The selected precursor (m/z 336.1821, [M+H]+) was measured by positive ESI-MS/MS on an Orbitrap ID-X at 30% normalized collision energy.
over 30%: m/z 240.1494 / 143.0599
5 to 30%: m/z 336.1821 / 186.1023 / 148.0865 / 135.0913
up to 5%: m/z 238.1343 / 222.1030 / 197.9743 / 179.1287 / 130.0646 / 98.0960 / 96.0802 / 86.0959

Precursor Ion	C19H22N5O+
Formula	C19H21N5O
Smiles	c1cnc(OCC2CCCN(Cc3ccc4nccnc4c3)C2)cn1
